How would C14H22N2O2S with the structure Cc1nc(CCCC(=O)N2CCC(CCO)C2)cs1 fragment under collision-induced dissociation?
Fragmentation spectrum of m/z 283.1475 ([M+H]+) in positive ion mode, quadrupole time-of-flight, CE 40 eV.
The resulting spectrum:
[(140.0533, 999) [C7H10NS+]; (168.0484, 333) [C8H10NOS+]; (112.0222, 188) [C5H6NS+]; (116.1074, 74) [C6H14NO+]; (99.0267, 30)]
